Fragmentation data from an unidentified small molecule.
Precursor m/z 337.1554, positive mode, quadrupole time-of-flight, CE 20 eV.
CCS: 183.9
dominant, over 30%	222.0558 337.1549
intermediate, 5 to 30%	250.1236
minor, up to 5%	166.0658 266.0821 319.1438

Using [M+H]+, the arithmetic 337.1554 - 1.0073 gives 336.1481 Da for M.
Of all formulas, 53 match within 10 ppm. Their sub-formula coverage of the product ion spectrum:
C13H20N8OS +0.1 ppm, 100%
C11H22FN6O3P +1.8 ppm, 100%
C20H20N2O3 +2.2 ppm, 100%
C10H18F2N8O3 +3.4 ppm, 100%
C13H17FN8O2 +6.8 ppm, 100%
Result: C20H20N2O3 (+2.2 ppm, RDBE 12). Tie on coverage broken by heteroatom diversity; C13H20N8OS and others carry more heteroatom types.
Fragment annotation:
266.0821 C16H12NO3+, loss of C4H9N
222.0558 C14H8NO2+, loss of C6H13NO
Fragment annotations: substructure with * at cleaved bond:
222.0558 *C(=O)c1ccc2noc(-c3ccccc3)c2c1
The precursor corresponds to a C20H20N2O3 species with structure CC1(C)CN(C(=O)c2ccc3noc(-c4ccccc4)c3c2)CCO1.
